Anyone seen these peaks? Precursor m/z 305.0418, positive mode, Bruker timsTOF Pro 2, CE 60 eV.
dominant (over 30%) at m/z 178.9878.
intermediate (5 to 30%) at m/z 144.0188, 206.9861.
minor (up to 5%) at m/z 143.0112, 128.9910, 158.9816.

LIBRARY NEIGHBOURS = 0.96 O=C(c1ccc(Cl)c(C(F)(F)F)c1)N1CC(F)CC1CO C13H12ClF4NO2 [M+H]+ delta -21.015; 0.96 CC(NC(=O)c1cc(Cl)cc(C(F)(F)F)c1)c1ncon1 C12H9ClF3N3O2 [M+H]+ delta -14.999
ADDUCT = [M+H]+
CANDIDATE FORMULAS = C7H9F4N4O3P (-1.0 ppm), C11H8ClF3N4O (+2.1 ppm), C19H6F2O2 (+3.1 ppm), C10H10ClFN4O4 (-9.7 ppm); 77 CHNOPSFCl formulas within 10 ppm
FORMULA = C11H8ClF3N4O
SMILES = Cn1cnnc1NC(=O)c1cc(Cl)cc(C(F)(F)F)c1
